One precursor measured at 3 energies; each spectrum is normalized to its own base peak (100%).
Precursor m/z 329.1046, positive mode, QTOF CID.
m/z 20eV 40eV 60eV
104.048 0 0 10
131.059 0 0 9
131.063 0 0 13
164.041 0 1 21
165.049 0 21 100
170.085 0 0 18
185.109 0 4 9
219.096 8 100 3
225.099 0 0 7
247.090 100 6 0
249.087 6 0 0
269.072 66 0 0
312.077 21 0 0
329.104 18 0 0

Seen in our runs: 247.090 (C13H15N2OS+) tops the low-energy scan, 165.049 (C8H9N2S+) tops the high-energy scan.
ADDUCT: [M+Na]+
FRAGMENTS: 312.077 C14H15N3NaO2S+; 269.072 C13H14N2NaOS+; 247.090 C13H15N2OS+; 219.096 C12H15N2S+; 165.049 C8H9N2S+; 131.063 C5H11N2S+; 104.048 C7H6N+
FORMULA: C14H18N4O2S
SMILES: Cc1cc(C)c(C#N)c(SC(C(=O)NC(N)=O)C(C)C)n1
NAME: {2-[(3-cyano-4,6-dimethylpyridin-2-yl)sulfanyl]-3-methylbutanoyl}urea
